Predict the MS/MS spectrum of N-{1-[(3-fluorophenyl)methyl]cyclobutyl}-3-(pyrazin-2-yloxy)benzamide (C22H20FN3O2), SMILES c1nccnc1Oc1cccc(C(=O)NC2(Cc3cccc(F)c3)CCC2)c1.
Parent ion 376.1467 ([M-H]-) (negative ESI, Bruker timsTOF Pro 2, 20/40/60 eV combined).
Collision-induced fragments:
376.1474 = 100; 109.0463 = 93; 95.0256 = 22; 266.0936 = 17; 348.1159 = 17; 169.0407 = 8; 198.0420 = 8; 349.1365 = 6; 89.0401 = 5; 214.0634 = 3
